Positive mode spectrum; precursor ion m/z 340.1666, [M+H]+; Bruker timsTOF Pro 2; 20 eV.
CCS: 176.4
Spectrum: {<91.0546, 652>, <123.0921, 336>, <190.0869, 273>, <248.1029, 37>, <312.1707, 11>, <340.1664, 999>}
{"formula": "C19H21N3O3", "smiles": "CN(Cc1ccccn1)C(=O)C1COCC(=O)N1Cc1ccccc1"}
